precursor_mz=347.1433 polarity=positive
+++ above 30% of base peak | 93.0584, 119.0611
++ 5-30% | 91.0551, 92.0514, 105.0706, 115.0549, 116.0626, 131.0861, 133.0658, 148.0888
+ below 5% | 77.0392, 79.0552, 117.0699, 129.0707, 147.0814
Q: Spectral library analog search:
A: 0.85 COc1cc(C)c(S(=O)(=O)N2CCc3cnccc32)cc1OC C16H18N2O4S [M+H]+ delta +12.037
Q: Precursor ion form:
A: [M+H]+
Q: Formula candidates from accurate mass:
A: C18H22N2O3S (+2.6 ppm), C14H21F2N4O2P (-2.9 ppm), C16H24F2N2S2 (+3.3 ppm), C10H27ClN6OS2 (-4.6 ppm); 79 CHNOPSFCl formulas within 10 ppm
Q: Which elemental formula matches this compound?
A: C18H22N2O3S
Q: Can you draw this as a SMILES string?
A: COc1cc(C)c(S(=O)(=O)N2CCc3cnccc32)cc1C(C)C
Q: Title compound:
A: 1-[4-methoxy-2-methyl-5-(propan-2-yl)benzenesulfonyl]-1H,2H,3H-pyrrolo[3,2-c]pyridine
Q: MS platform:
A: Bruker timsTOF Pro 2
Q: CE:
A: 60 eV
Q: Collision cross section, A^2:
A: 185.9
